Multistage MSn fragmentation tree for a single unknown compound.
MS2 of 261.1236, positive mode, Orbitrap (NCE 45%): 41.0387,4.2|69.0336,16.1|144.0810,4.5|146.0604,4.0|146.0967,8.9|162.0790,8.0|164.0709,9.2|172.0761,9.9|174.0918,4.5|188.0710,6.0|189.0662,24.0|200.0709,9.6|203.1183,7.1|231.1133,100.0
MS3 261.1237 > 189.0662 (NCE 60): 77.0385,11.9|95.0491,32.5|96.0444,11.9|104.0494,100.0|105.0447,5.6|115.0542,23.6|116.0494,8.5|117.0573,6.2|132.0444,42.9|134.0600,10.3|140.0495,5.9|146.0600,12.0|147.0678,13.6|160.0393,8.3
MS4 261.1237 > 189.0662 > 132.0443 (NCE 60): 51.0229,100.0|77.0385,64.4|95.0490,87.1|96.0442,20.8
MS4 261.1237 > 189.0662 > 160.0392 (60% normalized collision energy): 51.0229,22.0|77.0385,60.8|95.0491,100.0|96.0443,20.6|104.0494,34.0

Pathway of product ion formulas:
C14H17N2O3+ -(C4H8O)-> C10H9N2O2+ -(C2H3NO)-> C8H6NO+
C14H17N2O3+ -(C4H8O)-> C10H9N2O2+ -(CH3N)-> C9H6NO2+
- Adduct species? [M+H]+
- Elemental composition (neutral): C14H16N2O3
- Give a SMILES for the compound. CN1Cc2c(NC(=O)C3(C)COC3)cccc2C1=O
- Substance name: 3-methyl-N-(2-methyl-1-oxo-2,3-dihydro-1H-isoindol-4-yl)oxetane-3-carboxamide
